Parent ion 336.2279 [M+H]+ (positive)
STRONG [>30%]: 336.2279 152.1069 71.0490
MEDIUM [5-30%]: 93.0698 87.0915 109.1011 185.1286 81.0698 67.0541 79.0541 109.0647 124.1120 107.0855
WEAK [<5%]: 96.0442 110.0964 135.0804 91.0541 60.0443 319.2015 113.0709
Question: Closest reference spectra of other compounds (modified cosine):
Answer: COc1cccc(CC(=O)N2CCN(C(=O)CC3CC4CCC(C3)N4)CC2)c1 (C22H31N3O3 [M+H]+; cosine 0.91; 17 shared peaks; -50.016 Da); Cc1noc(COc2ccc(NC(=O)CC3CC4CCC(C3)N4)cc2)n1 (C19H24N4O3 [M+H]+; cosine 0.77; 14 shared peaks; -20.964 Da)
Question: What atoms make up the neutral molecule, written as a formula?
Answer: C18H29N3O3
Question: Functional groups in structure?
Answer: amide; secondary amine; piperidine; piperazine; pyrrolidine
Question: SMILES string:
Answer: O=C(CC1CC2CCC(C1)N2)N1CCN(C(=O)C2CCCO2)CC1
Question: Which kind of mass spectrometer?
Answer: Orbitrap ID-X
Question: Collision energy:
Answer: merged NCE 15/20/45/60
